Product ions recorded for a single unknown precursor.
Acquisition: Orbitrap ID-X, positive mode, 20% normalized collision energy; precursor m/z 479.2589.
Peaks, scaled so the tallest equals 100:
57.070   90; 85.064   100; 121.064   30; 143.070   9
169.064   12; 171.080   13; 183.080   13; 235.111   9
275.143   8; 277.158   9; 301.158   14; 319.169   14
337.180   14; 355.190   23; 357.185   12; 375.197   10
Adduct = [M+H]+
Formula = C27H36F2O5
Smiles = CCCCC(=O)OCC(=O)C1C(C)CC2C3CC(F)C4=CC(=O)C=CC4(C)C3(F)C(O)CC21C
Name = diflucortolone valerate
